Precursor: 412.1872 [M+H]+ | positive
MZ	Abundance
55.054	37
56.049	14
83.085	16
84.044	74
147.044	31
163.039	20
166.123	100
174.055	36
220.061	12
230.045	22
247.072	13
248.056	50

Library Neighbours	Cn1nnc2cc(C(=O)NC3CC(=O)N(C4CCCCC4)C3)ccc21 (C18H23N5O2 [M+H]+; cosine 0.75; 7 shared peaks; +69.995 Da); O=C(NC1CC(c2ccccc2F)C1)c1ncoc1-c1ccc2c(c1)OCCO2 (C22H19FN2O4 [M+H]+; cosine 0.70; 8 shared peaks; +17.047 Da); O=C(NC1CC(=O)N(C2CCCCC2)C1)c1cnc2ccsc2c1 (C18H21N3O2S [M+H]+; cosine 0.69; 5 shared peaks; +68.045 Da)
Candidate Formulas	C16H30ClF4NO4 (-0.1 ppm), C17H28F3N3O3S (-1.0 ppm), C22H25N3O5 (+1.2 ppm), C17H34ClN3O2S2 (+4.4 ppm), C16H34N3O3PS2 (+4.9 ppm); 57 CHNOPSFCl formulas within 5 ppm
Formula	C22H25N3O5
Precursor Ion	C22H26N3O5+
Smiles	O=C(NC1CC(=O)N(C2CCCCC2)C1)c1ncoc1-c1ccc2c(c1)OCCO2
Instrument	Orbitrap ID-X, MSn scans merged into one pseudo-MS2
Collision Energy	NCE 20/30/40/60 merged
